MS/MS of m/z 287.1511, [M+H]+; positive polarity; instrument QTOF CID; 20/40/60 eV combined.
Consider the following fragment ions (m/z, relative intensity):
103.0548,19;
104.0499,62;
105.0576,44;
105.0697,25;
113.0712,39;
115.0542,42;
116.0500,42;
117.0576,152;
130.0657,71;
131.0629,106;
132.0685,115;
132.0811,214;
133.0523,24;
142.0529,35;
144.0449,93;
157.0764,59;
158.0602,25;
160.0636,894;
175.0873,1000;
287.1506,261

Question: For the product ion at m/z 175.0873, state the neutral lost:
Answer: C5H8N2O
Question: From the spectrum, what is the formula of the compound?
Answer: C15H18N4O2
Question: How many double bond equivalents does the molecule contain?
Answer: 9
Question: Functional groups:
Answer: lactam; aniline nitrogen; benzene ring
Question: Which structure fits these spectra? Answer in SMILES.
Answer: CC(C)c1noc(CNc2cccc3c2CCNC3=O)n1
